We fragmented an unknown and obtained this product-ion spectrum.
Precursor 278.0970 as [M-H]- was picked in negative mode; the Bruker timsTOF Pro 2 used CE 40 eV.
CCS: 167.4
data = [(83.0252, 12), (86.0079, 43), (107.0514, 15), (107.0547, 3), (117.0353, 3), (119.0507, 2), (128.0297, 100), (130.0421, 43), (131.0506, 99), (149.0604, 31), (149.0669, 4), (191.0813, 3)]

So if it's [M-H]-, the molecule itself is 278.0970 + 1.0073 = 279.1043 Da.
Of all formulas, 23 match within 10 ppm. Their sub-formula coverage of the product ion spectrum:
C13H17N3O2S +0.5 ppm, 99%
C8H18ClN7S +3.5 ppm, 98%
C8H12F3N7O -4.5 ppm, 100%
Coverage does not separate C13H17N3O2S from C8H12F3N7O; the formula is C13H17N3O2S (+0.5 ppm, RDBE 7).
Going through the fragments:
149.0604 C9H9O2-, loss of C4H7N3S
131.0506 C9H7O-, loss of C4H9N3OS
128.0297 C4H6N3S-, loss of C9H10O2
117.0353 C8H5O-, loss of C5H11N3OS
107.0514 C7H7O-, loss of C6H9N3OS
Fragment-to-structure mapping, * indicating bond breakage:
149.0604 *C(CO)Cc1ccc(O)cc1
128.0297 *Nc1nc(CC)ns1
117.0353 *C(*)Cc1ccc(O)cc1
107.0514 *Cc1ccc(O)cc1
Best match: CCc1nsc(NC(CO)Cc2ccc(O)cc2)n1 [C13H17N3O2S]
